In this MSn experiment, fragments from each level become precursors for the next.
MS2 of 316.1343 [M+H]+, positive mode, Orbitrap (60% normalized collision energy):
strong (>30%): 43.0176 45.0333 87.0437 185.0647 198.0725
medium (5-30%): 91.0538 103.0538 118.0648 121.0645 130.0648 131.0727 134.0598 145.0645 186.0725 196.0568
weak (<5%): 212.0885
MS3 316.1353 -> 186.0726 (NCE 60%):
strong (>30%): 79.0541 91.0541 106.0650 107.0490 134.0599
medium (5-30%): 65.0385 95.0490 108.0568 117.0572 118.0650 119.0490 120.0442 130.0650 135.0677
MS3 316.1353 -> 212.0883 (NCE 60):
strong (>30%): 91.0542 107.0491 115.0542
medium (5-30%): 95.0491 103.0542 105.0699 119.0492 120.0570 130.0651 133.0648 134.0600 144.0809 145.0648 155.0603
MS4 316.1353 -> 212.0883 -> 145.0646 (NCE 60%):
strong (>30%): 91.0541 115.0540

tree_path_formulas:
C15H20F2NO4+ -(C6H10O3)-> C9H10F2NO+
C15H20F2NO4+ -(C4H8O3)-> C11H12F2NO+ -(CH3F2N)-> C10H9O+
State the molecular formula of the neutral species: C15H19F2NO4
Proposed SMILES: C1COC(c2ccc(OC(F)F)cc2)CN1CCCC(=O)O
